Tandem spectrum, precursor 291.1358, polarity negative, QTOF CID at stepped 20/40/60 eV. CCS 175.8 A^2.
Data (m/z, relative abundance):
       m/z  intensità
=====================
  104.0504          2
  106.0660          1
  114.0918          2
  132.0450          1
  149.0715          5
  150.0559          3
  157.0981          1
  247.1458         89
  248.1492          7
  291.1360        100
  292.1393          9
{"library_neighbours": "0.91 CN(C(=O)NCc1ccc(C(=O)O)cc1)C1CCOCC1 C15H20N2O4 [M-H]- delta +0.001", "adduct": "[M-H]-", "neutral_mass": "292.1423", "candidate_formulas": "C16H16N6 (-1.9 ppm), C15H20N2O4 (+2.6 ppm), C13H25FN2S2 (-4.3 ppm), C15H21ClN4 (-8.2 ppm), C10H18F2N6O2 (-9.8 ppm); 24 CHNOPSFCl formulas within 10 ppm", "formula": "C15H20N2O4", "fragments": "247.1458 C14H19N2O2-, 150.0559 C8H8NO2-, 149.0715 C8H9N2O-", "groups": "carboxylic acid, urea, benzene ring", "smiles": "O=C(NCc1ccc(C(=O)O)cc1)NC1CCCOCC1"}
